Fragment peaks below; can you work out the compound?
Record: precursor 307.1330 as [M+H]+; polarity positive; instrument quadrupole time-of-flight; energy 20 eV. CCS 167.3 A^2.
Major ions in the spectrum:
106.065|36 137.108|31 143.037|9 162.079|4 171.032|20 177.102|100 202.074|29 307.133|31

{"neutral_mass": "306.1247", "precursor_ion": "C15H20ClN4O+", "fragments": "202.074 C8H13ClN3O+, 177.102 C10H13N2O+, 171.032 C7H8ClN2O+, 137.108 C8H13N2+, 106.065 C7H8N+", "formula": "C15H19ClN4O", "rdbe": "8", "groups": "amide; pyridine; pyrazole; aryl chloride", "smiles": "c1cccnc1C(C)N(C)C(=O)Cn1nc(C)c(Cl)c1C"}
